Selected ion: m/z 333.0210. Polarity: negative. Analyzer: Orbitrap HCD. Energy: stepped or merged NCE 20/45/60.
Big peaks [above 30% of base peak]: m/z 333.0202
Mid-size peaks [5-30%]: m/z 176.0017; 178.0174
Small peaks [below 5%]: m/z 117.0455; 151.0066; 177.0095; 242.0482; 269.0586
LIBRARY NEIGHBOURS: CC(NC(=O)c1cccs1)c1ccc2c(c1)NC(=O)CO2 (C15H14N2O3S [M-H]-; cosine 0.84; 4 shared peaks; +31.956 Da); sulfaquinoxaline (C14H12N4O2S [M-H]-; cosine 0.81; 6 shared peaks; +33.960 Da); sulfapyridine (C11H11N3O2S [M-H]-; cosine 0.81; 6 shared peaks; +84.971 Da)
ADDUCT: [M-H]-
NEUTRAL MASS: 334.0291
FORMULA: C14H11ClN4O2S
NAME: Chlorsulfaquinoxaline
SMILES: Nc1ccc(S(=O)(=O)Nc2cnc3c(Cl)cccc3n2)cc1
